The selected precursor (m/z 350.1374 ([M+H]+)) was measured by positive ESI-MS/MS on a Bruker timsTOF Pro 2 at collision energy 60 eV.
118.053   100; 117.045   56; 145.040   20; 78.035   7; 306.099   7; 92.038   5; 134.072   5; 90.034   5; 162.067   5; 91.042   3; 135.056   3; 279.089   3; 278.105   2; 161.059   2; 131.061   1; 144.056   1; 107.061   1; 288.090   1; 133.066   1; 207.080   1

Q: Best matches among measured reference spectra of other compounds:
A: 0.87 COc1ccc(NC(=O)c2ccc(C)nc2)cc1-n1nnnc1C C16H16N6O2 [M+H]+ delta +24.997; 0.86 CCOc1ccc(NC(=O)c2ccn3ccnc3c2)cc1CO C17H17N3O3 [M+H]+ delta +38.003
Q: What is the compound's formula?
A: C17H15N7O2
Q: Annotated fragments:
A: 145.040 C8H5N2O+; 134.072 C7H8N3+; 118.053 C7H6N2+; 117.045 C7H5N2+; 90.034 C6H4N+
Q: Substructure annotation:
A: amide; methoxy; benzene ring; pyridine; imidazole
Q: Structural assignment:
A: c1(NC(=O)c2ccc3nccn3c2)ccc(OC)c(-n2nnnc2C)c1
Q: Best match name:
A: N-[4-methoxy-3-(5-methyl-1H-1,2,3,4-tetrazol-1-yl)phenyl]imidazo[1,2-a]pyridine-6-carboxamide
